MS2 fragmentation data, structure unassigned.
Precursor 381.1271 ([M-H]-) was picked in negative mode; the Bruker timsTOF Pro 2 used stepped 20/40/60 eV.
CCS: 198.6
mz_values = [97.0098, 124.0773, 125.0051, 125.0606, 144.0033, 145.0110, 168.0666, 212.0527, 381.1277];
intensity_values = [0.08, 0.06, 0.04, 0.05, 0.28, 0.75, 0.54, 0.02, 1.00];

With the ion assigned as [M-H]-, the free molecule has mass 381.1271 + 1.0073 = 382.1344.
129 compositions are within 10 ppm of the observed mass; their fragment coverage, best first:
C18H20F2N2O5 +0.9 ppm, 100%
C13H18N8O6 -1.4 ppm, 100%
C21H22N2O3S -1.9 ppm, 100%
C15H21F3N2O6 -2.1 ppm, 100%
The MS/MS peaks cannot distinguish C18H20F2N2O5 from C13H18N8O6. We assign C18H20F2N2O5 (+0.9 ppm error, RDBE 9).
Breaking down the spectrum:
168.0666 C8H10NO3-, loss of C10H9F2NO2
145.0110 C6H3F2O2-, loss of C12H16N2O3
144.0033 C6H2F2O2-, loss of C12H17N2O3
125.0606 C7H9O2-, loss of C11H10F2N2O3
124.0773 C7H10NO-, loss of C11H9F2NO4
97.0098 C5H2FO-, loss of C13H17FN2O4
Proposed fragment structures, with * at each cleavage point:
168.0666 *C(=O)NC1CCC(C(=O)O)CC1
145.0110 *Oc1c(F)ccc(F)c1O*
144.0033 *Oc1c(F)ccc(F)c1O*
125.0606 *C1CCC(C(=O)O)CC1
Compound: C1(C(=O)O)CCC(NC(=O)N2CC3Oc4c(F)ccc(F)c4OC3C2)CC1; Formula: C18H20F2N2O5
